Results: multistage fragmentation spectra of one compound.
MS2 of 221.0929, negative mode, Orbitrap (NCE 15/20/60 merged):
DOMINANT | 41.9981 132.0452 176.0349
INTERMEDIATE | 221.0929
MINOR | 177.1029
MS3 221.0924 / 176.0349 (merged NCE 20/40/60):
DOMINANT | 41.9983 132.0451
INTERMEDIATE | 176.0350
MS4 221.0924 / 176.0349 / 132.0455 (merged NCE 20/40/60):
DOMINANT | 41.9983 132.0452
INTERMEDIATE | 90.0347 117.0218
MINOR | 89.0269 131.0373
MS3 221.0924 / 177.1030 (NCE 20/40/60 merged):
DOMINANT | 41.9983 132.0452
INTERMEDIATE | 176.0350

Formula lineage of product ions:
C11H13N2O3-, minus C2H7N gives C9H6NO3-, minus CO2 gives C8H6NO-
C11H13N2O3-, minus CO2 gives C10H13N2O-
- Which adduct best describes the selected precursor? [M-H]-
- What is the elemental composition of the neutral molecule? C11H14N2O3
- Compound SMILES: c1(NC(=O)N(C)C)ccc(C)cc1C(=O)O
- Annotated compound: 2-[(dimethylcarbamoyl)amino]-5-methylbenzoic acid
